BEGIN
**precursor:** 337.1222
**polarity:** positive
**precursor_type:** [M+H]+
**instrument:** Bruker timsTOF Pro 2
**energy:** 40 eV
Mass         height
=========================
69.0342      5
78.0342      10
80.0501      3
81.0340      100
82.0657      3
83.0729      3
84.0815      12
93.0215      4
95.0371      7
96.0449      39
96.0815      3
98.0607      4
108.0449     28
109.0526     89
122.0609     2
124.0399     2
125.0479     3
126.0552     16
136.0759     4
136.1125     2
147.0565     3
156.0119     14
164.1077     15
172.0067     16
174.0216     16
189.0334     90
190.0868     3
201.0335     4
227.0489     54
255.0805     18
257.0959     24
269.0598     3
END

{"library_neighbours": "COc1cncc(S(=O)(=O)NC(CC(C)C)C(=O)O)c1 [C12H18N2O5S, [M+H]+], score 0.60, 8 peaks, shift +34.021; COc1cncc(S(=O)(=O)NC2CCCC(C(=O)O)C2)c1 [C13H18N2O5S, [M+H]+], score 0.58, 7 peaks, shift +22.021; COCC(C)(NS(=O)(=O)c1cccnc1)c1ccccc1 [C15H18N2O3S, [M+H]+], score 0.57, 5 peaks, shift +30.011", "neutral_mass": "336.1144", "candidate_formulas": "C16H17F5O2 (+0.2 ppm), C16H20N2O4S (+1.6 ppm), C19H16F4O (+3.6 ppm); 77 CHNOPSFCl formulas within 10 ppm", "formula": "C16H20N2O4S", "smiles": "COc1ccc(S(=O)(=O)N(Cc2ccco2)C2CCCC2)cn1"}
